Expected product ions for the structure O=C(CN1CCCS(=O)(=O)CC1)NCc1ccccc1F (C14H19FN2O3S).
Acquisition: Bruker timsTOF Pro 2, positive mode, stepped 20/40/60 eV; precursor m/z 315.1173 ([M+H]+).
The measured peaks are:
Dominant | 162.0591 [C6H12NO2S+]
Intermediate | 315.1178 [C14H20FN2O3S+] / 107.0170 [C3H7O2S+]
Minor | 109.0458 [C7H6F+] / 96.0817 [C6H10N+]
